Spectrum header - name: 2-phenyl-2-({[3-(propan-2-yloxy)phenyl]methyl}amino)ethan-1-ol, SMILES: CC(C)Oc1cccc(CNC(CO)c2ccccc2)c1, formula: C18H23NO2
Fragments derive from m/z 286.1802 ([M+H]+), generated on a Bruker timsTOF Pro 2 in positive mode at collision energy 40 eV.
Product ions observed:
107.050 999 C7H7O+
103.055 455 C8H7+
77.039 167 C6H5+
149.096 156 C10H13O+
79.055 82 C6H7+
121.065 54 C8H9O+
91.055 34 C7H7+
93.071 26 C7H9+
